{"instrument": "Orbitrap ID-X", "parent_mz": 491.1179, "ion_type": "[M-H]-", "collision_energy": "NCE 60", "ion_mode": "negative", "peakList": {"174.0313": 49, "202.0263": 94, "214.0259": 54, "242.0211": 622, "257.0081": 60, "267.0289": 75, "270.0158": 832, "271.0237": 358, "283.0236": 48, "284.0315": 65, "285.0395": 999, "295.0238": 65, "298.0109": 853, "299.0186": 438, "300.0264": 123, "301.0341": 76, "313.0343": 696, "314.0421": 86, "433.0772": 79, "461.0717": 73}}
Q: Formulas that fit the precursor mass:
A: C24H25FO8S (-0.5 ppm), C23H24O12 (-3.3 ppm), C19H35Cl2O6PS (-3.5 ppm), C25H30Cl2N2S2 (+4.9 ppm); 235 CHNOPSFCl formulas within 5 ppm
Q: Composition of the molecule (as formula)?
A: C23H24O12
Q: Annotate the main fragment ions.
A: 433.0772 C20H17O11-, 314.0421 C16H10O7-, 313.0343 C16H9O7-, 301.0341 C15H9O7-, 300.0264 C15H8O7-, 285.0395 C15H9O6-, 267.0289 C15H7O5-, 202.0263 C11H6O4-
Q: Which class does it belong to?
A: Anthracenes
Q: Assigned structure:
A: COc1c(OC2OC(CO)C(O)C(O)C2O)cc2c(c1O)C(=O)c1c(cc(C)c(O)c1OC)C2=O
Q: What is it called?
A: 3-(beta-D-Glucopyranosyloxy)-1,7-dihydroxy-2,8-dimethoxy-6-methyl-9,10-anthracenedione
Q: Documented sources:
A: Senna obtusifolia, Senna tora
